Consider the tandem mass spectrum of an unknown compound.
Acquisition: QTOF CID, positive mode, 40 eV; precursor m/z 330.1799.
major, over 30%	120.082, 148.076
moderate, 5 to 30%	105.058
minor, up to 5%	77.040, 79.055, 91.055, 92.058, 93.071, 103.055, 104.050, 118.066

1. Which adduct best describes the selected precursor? [M+H]+
2. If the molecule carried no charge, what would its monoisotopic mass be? 329.1715
3. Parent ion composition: C16H23F3N3O+
4. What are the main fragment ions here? 148.076 C9H10NO+
5. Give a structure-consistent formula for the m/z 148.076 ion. C9H10NO+
6. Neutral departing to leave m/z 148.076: C7H13F3N2
7. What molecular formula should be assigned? C16H22F3N3O
8. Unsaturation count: 6
9. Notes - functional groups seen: amide, tertiary amine, aniline nitrogen, benzene ring, pyrrolidine, trifluoromethyl
10. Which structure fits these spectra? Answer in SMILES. C1C(CNC(=O)c2cccc(N(C)C)c2)CCN1CC(F)(F)F
